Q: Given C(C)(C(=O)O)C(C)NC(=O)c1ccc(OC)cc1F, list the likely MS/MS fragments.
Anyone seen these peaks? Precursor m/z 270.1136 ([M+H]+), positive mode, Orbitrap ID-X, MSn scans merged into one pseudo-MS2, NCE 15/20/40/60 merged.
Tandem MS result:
55.0542,16 [C4H7+] 83.0491,10 [C5H7O+] 95.0491,10 110.0162,26 [C6H3FO+] 113.0397,13 [C6H6FO+] 153.0346,100 [C8H6FO2+] 196.0768,16 [C10H11FNO2+] 252.1030,23 [C13H15FNO3+]
